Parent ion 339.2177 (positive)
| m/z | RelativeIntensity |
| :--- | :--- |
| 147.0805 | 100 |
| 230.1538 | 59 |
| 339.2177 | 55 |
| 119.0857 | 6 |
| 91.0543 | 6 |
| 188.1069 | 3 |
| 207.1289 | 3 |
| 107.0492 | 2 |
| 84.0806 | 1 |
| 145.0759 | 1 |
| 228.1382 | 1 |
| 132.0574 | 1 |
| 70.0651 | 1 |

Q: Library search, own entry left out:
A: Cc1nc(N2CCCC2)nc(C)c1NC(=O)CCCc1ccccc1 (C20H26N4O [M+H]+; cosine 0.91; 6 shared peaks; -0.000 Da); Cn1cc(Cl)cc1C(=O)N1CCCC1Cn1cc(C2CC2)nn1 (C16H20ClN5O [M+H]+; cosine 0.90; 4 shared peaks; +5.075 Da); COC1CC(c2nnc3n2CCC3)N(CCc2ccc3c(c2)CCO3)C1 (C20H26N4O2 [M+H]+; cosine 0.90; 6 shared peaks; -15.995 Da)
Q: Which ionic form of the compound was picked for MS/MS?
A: [M+H]+
Q: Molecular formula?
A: C20H26N4O
Q: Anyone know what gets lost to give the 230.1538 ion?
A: C5H7N3
Q: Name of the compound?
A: N-{1-[2-(2,3-dihydro-1-benzofuran-5-yl)ethyl]piperidin-4-yl}-N-methylpyrimidin-4-amine
Q: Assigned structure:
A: CN(c1ccncn1)C1CCN(CCc2ccc3c(c2)CCO3)CC1
Q: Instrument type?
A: Orbitrap ID-X
Q: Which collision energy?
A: stepped or merged NCE 20/30/60
